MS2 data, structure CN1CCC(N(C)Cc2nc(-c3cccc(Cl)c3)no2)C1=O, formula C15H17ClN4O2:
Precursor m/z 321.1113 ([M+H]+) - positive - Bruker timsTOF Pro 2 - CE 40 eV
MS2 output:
>30%: 72.0810 [C4H10N+],113.1081 [C6H13N2+],141.1032 [C7H13N2O+] | 5-30%: 70.0654 [C4H8N+],98.0604 [C5H8NO+] | <5%: 82.0653 [C5H8N+]
Ion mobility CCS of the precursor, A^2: 172.4
